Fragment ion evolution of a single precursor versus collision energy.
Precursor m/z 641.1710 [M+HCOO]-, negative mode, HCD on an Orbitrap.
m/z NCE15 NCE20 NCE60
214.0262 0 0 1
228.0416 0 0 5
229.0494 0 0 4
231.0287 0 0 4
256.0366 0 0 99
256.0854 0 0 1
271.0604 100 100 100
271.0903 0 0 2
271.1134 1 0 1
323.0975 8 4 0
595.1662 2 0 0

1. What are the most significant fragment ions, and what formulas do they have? 271.0604 C15H11O5-; 256.0366 C14H8O5-
2. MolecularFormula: C27H32O15
3. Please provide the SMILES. COc1cc(OC2OC(COC3OC(CO)C(O)C(O)C3O)C(O)C(O)C2O)c2c(c1)cc(O)c1c(=O)cc(C)oc12
4. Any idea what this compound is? Isorubrofusarin-6-O-|A-gentiobioside
